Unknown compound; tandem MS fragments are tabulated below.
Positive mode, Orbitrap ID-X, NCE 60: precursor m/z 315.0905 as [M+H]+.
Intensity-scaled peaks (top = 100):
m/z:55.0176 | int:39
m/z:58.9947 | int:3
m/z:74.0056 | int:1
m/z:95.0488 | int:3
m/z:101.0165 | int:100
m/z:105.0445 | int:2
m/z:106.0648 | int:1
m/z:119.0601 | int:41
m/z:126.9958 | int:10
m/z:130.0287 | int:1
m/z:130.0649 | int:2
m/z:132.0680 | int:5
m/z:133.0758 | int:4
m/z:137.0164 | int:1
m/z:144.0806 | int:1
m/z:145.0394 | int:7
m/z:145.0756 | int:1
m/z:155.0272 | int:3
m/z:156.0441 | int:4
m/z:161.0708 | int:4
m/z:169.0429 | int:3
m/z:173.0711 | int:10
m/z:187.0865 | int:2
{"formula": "C15H14N4O2S", "smiles": "O=C(CCCc1nc(-c2ccccc2)no1)Nc1nccs1"}
